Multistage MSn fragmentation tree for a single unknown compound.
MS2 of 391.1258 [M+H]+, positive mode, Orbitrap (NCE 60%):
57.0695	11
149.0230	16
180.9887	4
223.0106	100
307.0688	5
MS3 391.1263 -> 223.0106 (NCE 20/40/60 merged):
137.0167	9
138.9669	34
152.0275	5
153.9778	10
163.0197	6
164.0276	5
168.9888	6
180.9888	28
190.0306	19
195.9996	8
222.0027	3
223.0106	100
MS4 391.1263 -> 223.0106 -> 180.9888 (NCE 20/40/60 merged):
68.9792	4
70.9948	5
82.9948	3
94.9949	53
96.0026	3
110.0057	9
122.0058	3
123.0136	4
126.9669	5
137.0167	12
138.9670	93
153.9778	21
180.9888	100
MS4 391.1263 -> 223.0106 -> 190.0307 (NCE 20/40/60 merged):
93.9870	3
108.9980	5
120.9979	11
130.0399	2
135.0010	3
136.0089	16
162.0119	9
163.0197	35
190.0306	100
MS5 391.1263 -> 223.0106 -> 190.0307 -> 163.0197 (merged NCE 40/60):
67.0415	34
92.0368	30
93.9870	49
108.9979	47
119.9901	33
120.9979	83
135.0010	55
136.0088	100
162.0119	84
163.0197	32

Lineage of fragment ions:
C18H23N4O2S2+ -(C10H16O2)-> C8H7N4S2+ -(CH2N2)-> C7H5N2S2+
C18H23N4O2S2+ -(C10H16O2)-> C8H7N4S2+ -(HS)-> C8H6N4S+ -(CHN)-> C7H5N3S+
1. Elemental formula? C18H22N4O2S2
2. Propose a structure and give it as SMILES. C(C)(C)CC(=O)Nc1nc2cc3sc(NC(=O)CC(C)C)nc3cc2s1
